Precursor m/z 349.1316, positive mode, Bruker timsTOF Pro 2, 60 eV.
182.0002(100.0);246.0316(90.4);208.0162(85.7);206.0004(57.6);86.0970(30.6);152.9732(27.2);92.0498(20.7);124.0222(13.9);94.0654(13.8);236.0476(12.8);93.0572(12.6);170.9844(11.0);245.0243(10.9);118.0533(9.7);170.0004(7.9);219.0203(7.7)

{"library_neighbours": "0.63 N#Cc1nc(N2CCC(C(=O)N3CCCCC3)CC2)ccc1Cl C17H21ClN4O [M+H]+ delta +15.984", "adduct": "[M+H]+", "neutral_mass": "348.1232", "formula": "C14H19F3N4OS", "precursor_ion": "C14H20F3N4OS+", "fragments": "246.0316 C9H7F3N3S+; 208.0162 C6H5F3N3S+; 206.0004 C6H3F3N3S+; 182.0002 C4H3F3N3S+; 152.9732 C3F3N2S+; 94.0654 C6H8N+; 92.0498 C6H6N+; 86.0970 C5H12N+", "smiles": "O=C(C1CCN(c2nnc(C(F)(F)F)s2)CC1)N1CCCCC1"}
